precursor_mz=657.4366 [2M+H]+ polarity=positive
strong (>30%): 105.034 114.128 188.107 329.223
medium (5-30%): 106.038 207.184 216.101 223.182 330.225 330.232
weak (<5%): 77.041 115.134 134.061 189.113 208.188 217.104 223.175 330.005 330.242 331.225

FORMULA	C20H28N2O2
FRAGMENTS	329.223 C20H29N2O2+; 223.182 C13H23N2O+; 216.101 C13H14NO2+; 207.184 C13H23N2+; 188.107 C12H14NO+; 114.128 C7H16N+; 105.034 C7H5O+
DIAGNOSTIC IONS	105.034 = benzoyl
GROUPS	amide; benzene ring; piperidine; pyrrolidine
SMILES	O=C(C1CCN(C(=O)c2ccccc2)CC1)N1CC(C)CC1CC
INSTRUMENT	Bruker timsTOF Pro 2
COLLISION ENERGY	60 eV
CCS	274.4
